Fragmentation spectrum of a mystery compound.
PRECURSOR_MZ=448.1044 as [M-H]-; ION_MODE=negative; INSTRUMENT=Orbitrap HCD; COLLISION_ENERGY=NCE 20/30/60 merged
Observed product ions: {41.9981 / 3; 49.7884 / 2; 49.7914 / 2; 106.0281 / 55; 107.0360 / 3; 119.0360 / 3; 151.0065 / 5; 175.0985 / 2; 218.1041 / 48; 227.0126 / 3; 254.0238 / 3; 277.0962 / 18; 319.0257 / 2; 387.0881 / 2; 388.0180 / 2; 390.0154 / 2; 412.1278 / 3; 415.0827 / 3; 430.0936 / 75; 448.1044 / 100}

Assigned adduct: [M-H]-. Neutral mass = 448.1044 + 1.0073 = 449.1117 Da.
Of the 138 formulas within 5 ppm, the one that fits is C19H21Cl2N7O2 (-3.8 ppm, RDBE 12).
Peak-by-peak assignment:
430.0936 C19H18Cl2N7O-, loss of water (H2O)
415.0827 C19H17Cl2N6O-, loss of H3NO
107.0360 C4H3N4-, loss of C15H17Cl2N3O2
106.0281 C4H2N4-, loss of C15H18Cl2N3O2
41.9981 CNO-, loss of C18H20Cl2N6O; cyanate
Fragment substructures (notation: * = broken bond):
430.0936 *NC(=O)CCCCCn1cc(Nc2ncc(Cl)c(Nc3ccc(Cl)cc3)n2)cn1
415.0827 *C(=O)CCCCCn1cc(Nc2ncc(Cl)c(Nc3ccc(Cl)cc3)n2)cn1
The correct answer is JAK/HDAC-IN-1, C19H21Cl2N7O2, SMILES O=C(CCCCCn1cc(Nc2ncc(Cl)c(Nc3ccc(Cl)cc3)n2)cn1)NO.
